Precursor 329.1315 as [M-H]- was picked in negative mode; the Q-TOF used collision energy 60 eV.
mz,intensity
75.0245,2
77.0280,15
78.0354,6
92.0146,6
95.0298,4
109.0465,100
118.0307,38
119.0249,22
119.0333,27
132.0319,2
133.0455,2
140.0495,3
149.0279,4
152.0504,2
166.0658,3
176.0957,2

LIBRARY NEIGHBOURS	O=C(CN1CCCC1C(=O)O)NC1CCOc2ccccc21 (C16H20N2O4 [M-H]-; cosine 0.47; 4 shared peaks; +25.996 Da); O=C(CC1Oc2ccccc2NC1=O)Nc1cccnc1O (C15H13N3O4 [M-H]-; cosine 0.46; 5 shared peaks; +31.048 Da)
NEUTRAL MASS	330.1380
CANDIDATE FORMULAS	C18H19FN2O3 (+2.4 ppm), C16H16F2N6 (-5.1 ppm), C18H19F5 (-5.8 ppm), C13H25F3N2S2 (-7.1 ppm), C13H22N4O4S (+7.9 ppm); 61 CHNOPSFCl formulas within 10 ppm
FORMULA	C18H19FN2O3
FRAGMENTS	149.0279 C8H4FNO-, 119.0249 C6H3N2O-, 109.0465 C7H6F-, 95.0298 C6H4F-, 92.0146 C5H2NO-, 78.0354 C5H4N-
GROUPS	carboxylic acid; amide; benzene ring; pyridine; aryl fluoride
NAME	2-{[(2-fluorophenyl)methyl](2-methylpropyl)carbamoyl}pyridine-4-carboxylic acid
SMILES	CC(C)CN(Cc1ccccc1F)C(=O)c1cc(C(=O)O)ccn1
